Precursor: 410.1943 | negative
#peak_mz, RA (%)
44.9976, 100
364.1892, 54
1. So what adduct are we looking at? [M+HCOO]-
2. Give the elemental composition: C19H23N7O
3. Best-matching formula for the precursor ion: C20H24N7O3-
4. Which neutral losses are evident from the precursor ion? CH2O2 (formic acid from the adduct) to 364.1892
5. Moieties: amide; aniline nitrogen; benzene ring; piperazine; pyrimidine
6. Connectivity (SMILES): C1CN(C(=O)c2ccc(N(C)C)cc2)CCN1c1cc(C)n2cnnc2n1
7. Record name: N,N-DIMETHYL-4-(4-{5-METHYL-[1,2,4]TRIAZOLO[4,3-A]PYRIMIDIN-7-YL}PIPERAZINE-1-CARBONYL)ANILINE
8. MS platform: Orbitrap ID-X
9. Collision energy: 15% (normalized)
